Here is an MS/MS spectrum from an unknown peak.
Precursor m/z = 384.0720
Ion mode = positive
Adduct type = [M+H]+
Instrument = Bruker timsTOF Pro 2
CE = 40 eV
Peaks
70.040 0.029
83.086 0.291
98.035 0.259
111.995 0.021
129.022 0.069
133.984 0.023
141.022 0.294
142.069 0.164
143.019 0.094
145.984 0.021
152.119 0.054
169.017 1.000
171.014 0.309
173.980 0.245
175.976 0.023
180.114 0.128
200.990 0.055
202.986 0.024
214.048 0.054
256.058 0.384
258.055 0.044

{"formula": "C15H18ClN5OS2", "smiles": "O=C(CSc1nnc(NC2CCCCC2)s1)Nc1ccc(Cl)cn1"}
